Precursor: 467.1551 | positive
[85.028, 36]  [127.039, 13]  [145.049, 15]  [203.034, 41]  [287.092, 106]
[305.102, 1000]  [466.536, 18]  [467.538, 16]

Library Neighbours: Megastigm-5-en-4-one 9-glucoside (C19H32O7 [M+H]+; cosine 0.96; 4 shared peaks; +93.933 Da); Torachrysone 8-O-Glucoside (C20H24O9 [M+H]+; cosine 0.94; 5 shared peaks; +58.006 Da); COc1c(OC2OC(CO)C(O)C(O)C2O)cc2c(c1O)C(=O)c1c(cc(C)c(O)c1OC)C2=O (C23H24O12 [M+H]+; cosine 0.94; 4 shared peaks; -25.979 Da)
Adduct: [M+H]+
Formula: C22H26O11
Precursor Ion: C22H27O11+
Neutral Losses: C6H10O5 (an anhydrohexose) to 305.102, C6H12O6 (a hexose) to 287.092
Groups: alcohol; glycoside; benzene ring; furan
Smiles: CC(C)(OC1OC(CO)C(O)C(O)C1O)C(O)COc1c2ccoc2cc2oc(=O)ccc12
Reported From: Prangos pabularia
Instrument: Orbitrap ID-X
Collision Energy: 20% (normalized)
